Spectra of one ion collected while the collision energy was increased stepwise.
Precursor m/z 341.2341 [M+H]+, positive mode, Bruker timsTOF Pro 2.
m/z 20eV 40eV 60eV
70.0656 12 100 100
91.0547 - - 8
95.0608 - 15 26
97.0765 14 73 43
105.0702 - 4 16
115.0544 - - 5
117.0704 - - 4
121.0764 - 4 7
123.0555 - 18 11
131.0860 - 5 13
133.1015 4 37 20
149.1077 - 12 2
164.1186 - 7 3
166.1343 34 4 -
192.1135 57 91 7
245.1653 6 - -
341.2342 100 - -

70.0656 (C4H8N+) becomes the base peak at high energy, while 341.2342 (C20H29N4O+) holds that role at low energy.
- Provide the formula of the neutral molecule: C20H28N4O
- Write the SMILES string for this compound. C1CC(Cc2ccnn2C)N(C(=O)NCCc2c(C)cccc2C)C1
- So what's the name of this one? (2S)-N-[2-(2,6-dimethylphenyl)ethyl]-2-[(1-methyl-1H-pyrazol-5-yl)methyl]pyrrolidine-1-carboxamide
